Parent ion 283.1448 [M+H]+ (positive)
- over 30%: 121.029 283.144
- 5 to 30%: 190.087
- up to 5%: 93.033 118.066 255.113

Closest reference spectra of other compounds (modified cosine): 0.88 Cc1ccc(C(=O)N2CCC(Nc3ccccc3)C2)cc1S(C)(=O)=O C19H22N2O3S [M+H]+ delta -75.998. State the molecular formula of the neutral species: C17H18N2O2. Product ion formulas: 255.113 C15H15N2O2+, 190.087 C11H12NO2+, 121.029 C7H5O2+. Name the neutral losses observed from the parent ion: C2H4 (ethylene) to 255.113. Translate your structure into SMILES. O=C(c1cccc(O)c1)N1CCC(Nc2ccccc2)C1. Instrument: Bruker timsTOF Pro 2. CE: 20 eV. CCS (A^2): 166.5.
